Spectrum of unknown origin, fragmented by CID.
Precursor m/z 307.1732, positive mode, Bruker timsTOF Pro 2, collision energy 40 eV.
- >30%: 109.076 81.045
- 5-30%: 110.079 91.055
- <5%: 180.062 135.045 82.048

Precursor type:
[M+H]+
MONOISOTOPIC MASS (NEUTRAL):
306.1656
Fragment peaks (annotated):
109.076 C6H9N2+; 81.045 C4H5N2+
From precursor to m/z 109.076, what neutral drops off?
C10H12F2N2
Formula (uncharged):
C16H20F2N4
Give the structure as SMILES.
CCn1cc(CNC2CCN(c3c(F)cccc3F)C2)cn1
